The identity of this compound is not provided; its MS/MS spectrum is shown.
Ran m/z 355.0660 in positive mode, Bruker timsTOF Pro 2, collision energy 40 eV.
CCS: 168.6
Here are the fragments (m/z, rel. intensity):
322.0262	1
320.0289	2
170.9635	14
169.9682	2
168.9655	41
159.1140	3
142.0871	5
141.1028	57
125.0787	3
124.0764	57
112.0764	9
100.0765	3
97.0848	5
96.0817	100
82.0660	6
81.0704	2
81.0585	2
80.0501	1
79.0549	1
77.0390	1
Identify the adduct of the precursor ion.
[M+H]+
Which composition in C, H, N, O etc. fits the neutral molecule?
C15H19BrN2O3
What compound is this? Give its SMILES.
NC(=O)CC1(O)CCCN(C(=O)Cc2cccc(Br)c2)C1
